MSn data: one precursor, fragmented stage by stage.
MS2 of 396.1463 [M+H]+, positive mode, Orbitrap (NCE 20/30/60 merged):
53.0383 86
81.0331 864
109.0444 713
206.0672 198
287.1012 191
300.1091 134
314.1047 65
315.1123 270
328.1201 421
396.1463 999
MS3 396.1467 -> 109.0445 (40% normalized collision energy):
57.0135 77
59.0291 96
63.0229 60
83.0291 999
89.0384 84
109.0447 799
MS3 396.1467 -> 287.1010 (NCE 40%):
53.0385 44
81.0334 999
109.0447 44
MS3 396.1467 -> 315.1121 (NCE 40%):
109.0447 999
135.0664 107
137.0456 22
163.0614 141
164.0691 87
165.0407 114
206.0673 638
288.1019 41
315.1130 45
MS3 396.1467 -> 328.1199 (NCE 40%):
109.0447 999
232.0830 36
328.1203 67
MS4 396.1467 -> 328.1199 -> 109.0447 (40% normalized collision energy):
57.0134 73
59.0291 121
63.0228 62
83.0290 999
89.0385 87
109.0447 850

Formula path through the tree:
C20H19FN5O3+ -(C13H13N5O3)-> C7H6F+
C20H19FN5O3+ -(C7H6F)-> C13H13N5O3+
C20H19FN5O3+ -(C4H4O)-> C16H15FN5O2+ -(C9H9N5O2)-> C7H6F+
Neutral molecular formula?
C20H18FN5O3
SMILES:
Cn1c(=O)n(Cc2ccccc2F)c(=O)c2c1nc1n2CCN1Cc1ccco1
